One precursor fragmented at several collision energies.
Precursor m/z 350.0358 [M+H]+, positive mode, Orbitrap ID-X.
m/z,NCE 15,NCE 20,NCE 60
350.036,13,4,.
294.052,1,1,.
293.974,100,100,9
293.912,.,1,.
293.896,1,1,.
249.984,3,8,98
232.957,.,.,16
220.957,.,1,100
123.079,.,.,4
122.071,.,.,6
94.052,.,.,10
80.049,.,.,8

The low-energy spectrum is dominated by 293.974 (C7H9IN3O2+), the high-energy spectrum by 220.957 (C5H6IN2+).
formula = C11H16IN3O2
smiles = CC(C)(C)OC(=O)N1CCc2nc(I)[nH]c2C1
